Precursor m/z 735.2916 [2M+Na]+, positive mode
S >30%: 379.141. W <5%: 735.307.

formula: C15H24N4O4S
fragments: 379.141 C15H24N4NaO4S+
rdbe: 6
instrument: Bruker timsTOF Pro 2
collision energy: 20 eV
ccs: 259.1
